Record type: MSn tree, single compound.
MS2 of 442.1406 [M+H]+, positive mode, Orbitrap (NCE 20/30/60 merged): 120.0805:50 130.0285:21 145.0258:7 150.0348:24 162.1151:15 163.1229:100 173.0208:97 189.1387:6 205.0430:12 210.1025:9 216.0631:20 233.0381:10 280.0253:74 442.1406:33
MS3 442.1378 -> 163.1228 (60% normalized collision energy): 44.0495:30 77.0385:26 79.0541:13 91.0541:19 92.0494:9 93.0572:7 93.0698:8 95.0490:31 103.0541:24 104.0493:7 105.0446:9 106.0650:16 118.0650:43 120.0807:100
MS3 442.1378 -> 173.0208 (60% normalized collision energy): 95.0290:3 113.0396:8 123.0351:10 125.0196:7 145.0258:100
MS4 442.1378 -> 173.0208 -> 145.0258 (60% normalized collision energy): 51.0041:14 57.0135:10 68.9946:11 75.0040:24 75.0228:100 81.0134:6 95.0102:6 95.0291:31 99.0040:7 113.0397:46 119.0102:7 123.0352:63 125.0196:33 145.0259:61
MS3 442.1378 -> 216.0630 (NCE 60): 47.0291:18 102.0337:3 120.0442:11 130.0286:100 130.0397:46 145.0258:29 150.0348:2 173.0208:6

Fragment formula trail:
C20H23F3N3O3S+ -(C10H8F3NO3S)-> C10H15N2+
C20H23F3N3O3S+ -(C12H19N3O2S)-> C8H4F3O+ -(CO)-> C7H4F3+
C20H23F3N3O3S+ -(C10H14N2O2S)-> C10H9F3NO+
- Elemental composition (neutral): C20H22F3N3O3S
- Structure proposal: O=C(NCCS(=O)(=O)N1CCN(c2ccccc2)CC1)c1ccccc1C(F)(F)F
